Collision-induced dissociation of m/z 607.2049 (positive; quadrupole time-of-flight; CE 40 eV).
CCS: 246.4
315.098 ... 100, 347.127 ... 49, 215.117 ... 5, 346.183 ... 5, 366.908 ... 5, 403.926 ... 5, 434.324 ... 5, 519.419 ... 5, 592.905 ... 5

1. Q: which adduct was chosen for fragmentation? [2M+Na]+
2. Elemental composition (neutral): C14H17ClN4O
